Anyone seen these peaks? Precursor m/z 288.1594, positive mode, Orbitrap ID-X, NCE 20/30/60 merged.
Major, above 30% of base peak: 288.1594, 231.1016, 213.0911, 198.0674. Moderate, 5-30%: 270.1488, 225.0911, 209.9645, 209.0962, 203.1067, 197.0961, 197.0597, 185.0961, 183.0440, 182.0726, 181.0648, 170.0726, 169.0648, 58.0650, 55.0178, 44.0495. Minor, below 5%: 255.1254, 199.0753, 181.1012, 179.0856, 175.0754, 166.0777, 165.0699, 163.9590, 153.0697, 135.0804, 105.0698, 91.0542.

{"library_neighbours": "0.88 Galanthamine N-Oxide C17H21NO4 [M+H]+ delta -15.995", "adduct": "[M+H]+", "neutral_mass": "287.1521", "formula": "C17H21NO3", "neutral_losses": "H2O (water) to 270.1488", "np_class": "Alkaloids > Tyrosine alkaloids > Amarylidaceae alkaloids", "name": "galanthamine", "smiles": "COc1ccc2c3c1OC1CC(O)C=CC31CCN(C)C2", "reported_from": "Narcissus confusus, Lycoris sanguinea, Lycoris radiata and 53 more"}
